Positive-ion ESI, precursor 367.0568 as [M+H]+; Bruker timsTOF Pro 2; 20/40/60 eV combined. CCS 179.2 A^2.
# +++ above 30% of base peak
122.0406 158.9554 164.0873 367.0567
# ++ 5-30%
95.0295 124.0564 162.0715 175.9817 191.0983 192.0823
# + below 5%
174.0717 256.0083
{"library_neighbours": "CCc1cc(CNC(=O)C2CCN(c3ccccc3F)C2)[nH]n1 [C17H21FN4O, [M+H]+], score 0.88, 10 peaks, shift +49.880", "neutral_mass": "366.0492", "formula": "C15H16BrFN4O", "fragments": "192.0823 C11H11FNO+; 191.0983 C11H12FN2+; 175.9817 C4H7BrN3+; 164.0873 C10H11FN+; 162.0715 C10H9FN+; 158.9554 C4H4BrN2+; 122.0406 C7H5FN+; 95.0295 C6H4F+", "smiles": "O=C(NCc1[nH]ncc1Br)C1CCN(c2ccccc2F)C1"}
